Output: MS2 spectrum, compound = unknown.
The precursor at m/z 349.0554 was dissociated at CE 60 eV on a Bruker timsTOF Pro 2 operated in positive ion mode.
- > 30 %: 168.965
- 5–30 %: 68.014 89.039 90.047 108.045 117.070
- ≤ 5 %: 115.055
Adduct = [M+H]+
Formula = C16H17BrN2O2
Groups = amide; benzene ring; aryl bromide
Smiles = c1cccc(CC(C)NC(=O)c2conc2C2CC2)c1Br
